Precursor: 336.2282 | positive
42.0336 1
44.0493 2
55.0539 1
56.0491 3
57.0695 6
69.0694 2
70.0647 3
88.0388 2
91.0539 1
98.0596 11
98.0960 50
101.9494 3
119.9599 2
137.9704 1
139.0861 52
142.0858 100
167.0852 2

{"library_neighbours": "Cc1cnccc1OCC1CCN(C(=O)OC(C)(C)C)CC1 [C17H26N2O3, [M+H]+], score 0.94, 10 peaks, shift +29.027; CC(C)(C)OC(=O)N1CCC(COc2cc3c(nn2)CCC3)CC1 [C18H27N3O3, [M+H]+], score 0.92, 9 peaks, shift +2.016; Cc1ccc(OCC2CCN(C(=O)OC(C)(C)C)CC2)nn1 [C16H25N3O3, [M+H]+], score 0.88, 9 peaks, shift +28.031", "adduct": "[M+H]+", "neutral_mass": "335.2209", "candidate_formulas": "C18H29N3O3 (+0.1 ppm), C13H30ClN7O (+2.6 ppm), C12H30N7O2P (+3.2 ppm), C15H30FN3O4 (-3.3 ppm), C16H34NO4P (-4.8 ppm); 8 CHNOPSFCl formulas within 5 ppm", "formula": "C18H29N3O3", "fragments": "142.0858 C7H12NO2+, 139.0861 C7H11N2O+, 98.0960 C6H12N+, 98.0596 C5H8NO+, 57.0695 C4H9+", "groups": "carbamate, piperidine, pyrimidine", "smiles": "Cc1nc(C)c(C)c(OCC2CCN(C(=O)OC(C)(C)C)CC2)n1", "instrument": "Orbitrap ID-X", "collision_energy": "60% (normalized)"}
